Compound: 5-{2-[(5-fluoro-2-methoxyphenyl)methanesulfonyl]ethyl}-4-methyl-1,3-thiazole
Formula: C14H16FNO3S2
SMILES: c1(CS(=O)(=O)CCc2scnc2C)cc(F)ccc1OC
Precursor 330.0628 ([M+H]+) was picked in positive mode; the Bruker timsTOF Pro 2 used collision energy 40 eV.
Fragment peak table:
above 30% of base peak: 126.0375 [C6H8NS+]	127.0450 [C6H9NS+] | 5-30%: 112.0218 [C5H6NS+] | below 5%: 99.0137 [C4H5NS+]	99.0263	128.0332	129.0405	139.0551 [C8H8FO+]
Collision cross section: 173.0
